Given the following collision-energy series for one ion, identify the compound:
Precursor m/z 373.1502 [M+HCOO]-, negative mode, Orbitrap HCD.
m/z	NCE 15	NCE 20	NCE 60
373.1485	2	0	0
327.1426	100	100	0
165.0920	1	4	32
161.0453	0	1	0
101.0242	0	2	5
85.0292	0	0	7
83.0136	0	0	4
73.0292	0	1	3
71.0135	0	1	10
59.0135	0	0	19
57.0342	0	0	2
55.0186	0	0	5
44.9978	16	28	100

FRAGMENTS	165.0920 C10H13O2-; 71.0135 C3H3O2-; 59.0135 C2H3O2-; 44.9978 CHO2-
FORMULA	C16H24O7
SMILES	CC(O)CCc1ccc(OC2OC(CO)C(O)C(O)C2O)cc1
